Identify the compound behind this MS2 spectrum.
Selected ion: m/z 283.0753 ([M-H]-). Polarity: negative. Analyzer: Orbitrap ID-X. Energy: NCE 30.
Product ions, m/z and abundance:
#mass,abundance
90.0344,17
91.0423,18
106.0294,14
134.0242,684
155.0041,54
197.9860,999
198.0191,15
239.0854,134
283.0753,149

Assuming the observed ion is [M-H]-, M is 283.0753 + 1.0073 = 284.0826 Da.
Neutral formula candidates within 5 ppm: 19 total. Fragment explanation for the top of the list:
C10H18F2N2OS2 -1.0 ppm, 53%
C15H13ClN4 -1.0 ppm, 53%
C12H16N2O4S -1.8 ppm, 99%
The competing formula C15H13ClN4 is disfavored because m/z 134.0242, explained by C12H16N2O4S as C7H4NO2-, is not a subformula ion of it.
C12H16N2O4S accounts for the largest share of fragment intensity and is selected (-1.8 ppm, RDBE 6).
So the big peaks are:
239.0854 C11H15N2O2S-, loss of carbon dioxide (CO2)
197.9860 C7H4NO4S-, loss of piperidine (C5H11N)
155.0041 C6H5NO2S-, loss of C6H10NO2
134.0242 C7H4NO2-, loss of C5H11NO2S
On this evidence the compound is 2-[(piperidine-1-sulfonyl)amino]benzoic acid (C12H16N2O4S), SMILES c1(C(=O)O)ccccc1NS(=O)(=O)N1CCCCC1.
